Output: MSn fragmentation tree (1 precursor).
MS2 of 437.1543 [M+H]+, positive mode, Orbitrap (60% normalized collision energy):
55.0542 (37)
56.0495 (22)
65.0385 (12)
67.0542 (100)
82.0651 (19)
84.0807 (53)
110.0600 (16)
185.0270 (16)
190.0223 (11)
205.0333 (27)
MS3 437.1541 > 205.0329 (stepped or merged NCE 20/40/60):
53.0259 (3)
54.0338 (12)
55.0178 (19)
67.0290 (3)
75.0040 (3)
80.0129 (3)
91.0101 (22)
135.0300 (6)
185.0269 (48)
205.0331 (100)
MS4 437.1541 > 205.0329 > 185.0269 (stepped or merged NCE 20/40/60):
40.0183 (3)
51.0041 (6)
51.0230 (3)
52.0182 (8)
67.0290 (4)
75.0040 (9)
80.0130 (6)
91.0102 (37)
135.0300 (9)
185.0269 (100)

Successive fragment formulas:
C19H20F3N6O3+ -(C13H16N2O2)-> C6H4F3N4O+ -(FH)-> C6H3F2N4O+
1. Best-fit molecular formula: C19H19F3N6O3
2. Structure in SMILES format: COc1ccccc1NC(=O)N1CCC(COc2ccc3nnc(C(F)(F)F)n3n2)C1
